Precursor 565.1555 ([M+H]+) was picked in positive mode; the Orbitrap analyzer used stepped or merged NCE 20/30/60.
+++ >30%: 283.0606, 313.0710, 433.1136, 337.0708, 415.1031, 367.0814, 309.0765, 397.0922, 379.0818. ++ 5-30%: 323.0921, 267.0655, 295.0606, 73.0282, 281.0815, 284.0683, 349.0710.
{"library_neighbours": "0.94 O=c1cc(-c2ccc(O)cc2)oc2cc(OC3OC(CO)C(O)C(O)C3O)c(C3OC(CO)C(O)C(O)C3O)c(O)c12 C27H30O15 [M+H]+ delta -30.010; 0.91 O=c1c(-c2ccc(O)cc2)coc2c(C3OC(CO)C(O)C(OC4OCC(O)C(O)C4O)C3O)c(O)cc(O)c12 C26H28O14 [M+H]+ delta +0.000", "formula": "C26H28O14", "fragments": "433.1136 C21H21O10+, 415.1031 C21H19O9+, 337.0708 C19H13O6+, 313.0710 C17H13O6+, 283.0606 C16H11O5+", "class": "Flavonoid glycosides", "smiles": "O=c1cc(-c2ccc(O)cc2)oc2cc(O)c(C3OC(CO)C(O)C(O)C3OC3OCC(O)C(O)C3O)c(O)c12", "name": "Isovitexin 2''-O-arabinoside"}
